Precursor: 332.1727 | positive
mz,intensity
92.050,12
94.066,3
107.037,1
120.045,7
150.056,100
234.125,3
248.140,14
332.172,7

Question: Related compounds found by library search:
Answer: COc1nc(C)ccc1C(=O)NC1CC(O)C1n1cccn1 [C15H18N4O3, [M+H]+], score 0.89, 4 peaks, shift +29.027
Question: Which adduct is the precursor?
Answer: [M+H]+
Question: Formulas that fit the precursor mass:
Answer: C16H21N5O3 (+3.0 ppm), C10H23F2N5O5 (-3.9 ppm), C14H18FN9 (-4.5 ppm), C13H25ClF3N3O (+4.8 ppm); 34 CHNOPSFCl formulas within 10 ppm
Question: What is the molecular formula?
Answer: C16H21N5O3
Question: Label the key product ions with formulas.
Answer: 248.140 C13H18N3O2+; 150.056 C8H8NO2+; 120.045 C7H6NO+; 92.050 C6H6N+
Question: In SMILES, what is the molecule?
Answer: n1c(CN2CCN(C(=O)c3ccc(C)nc3OC)CC2)noc1C
Question: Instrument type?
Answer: Bruker timsTOF Pro 2
Question: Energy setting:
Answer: 20/40/60 eV combined
Question: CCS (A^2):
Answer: 182.3
